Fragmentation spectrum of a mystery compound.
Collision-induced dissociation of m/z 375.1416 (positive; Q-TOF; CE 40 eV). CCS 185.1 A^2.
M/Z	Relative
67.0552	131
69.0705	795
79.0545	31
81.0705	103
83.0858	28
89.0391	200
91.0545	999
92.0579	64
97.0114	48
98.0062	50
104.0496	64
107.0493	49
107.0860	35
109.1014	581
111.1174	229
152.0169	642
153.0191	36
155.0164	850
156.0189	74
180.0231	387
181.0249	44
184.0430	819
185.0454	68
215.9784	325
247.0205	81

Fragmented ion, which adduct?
[M+H]+
Empirical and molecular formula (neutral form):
C16H26N2O4S2
What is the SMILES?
CNS(=O)(=O)c1cccc(CNS(=O)(=O)CC2(C)CCCCC2)c1
